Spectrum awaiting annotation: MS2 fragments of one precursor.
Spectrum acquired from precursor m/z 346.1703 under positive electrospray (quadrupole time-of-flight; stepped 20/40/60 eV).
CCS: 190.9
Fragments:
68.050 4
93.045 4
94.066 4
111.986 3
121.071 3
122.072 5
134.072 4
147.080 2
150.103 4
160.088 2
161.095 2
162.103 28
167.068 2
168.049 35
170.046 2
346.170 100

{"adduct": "[M+H]+", "neutral_mass": "345.1623", "precursor_ion": "C17H24N5OS+", "fragments": "168.049 C8H10NOS+, 162.103 C9H12N3+, 150.103 C8H12N3+, 134.072 C7H8N3+, 122.072 C6H8N3+", "formula": "C17H23N5OS", "rdbe": "9", "groups": "amide, thiazole", "smiles": "CC(C)(C)c1nc(C(=O)NCc2nnc(C3CC3)n2C2CC2)cs1"}
